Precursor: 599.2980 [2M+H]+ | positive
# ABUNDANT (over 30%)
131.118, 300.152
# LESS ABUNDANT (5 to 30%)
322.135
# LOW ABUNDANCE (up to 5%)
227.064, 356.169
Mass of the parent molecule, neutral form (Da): 299.1445
MolecularFormula: C14H19F2N3O2
IHD? 6
Enter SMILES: CC(C)CNC(=O)CNC(=O)NCc1cc(F)ccc1F
Instrument: Bruker timsTOF Pro 2
CE: 20 eV
Collision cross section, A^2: 235.3
